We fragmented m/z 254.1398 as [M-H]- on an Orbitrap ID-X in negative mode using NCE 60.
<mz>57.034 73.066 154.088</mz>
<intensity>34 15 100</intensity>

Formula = C13H21NO4
Fragments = 154.088 C8H12NO2-; 73.066 C4H9O-; 57.034 C3H5O-
Smiles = CC(C)(C)OC(=O)N1CC2CCC(C1)C2C(=O)O
